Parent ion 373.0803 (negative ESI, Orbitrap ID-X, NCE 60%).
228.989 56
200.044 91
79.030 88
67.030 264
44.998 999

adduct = [M+Cl]-
formula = C14H13F3N6O
precursor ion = C14H13ClF3N6O-
fragments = 200.044 C8H5F3N3-; 79.030 C4H3N2-; 67.030 C3H3N2-
groups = amide; pyridine; pyrazole; trifluoromethyl
smiles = Cn1nc(C(F)(F)F)c2cc(C(=O)NCCn3cccn3)cnc21
